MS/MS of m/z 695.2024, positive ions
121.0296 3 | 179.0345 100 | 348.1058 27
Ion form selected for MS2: [2M+H]+
Molecular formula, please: C15H16F3NO5
Annotated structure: O=C(O)COc1ccc(C(=O)N2CCOCC2CC(F)(F)F)cc1
Instrument: Bruker timsTOF Pro 2
Energy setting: 60 eV
CCS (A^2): 240.5
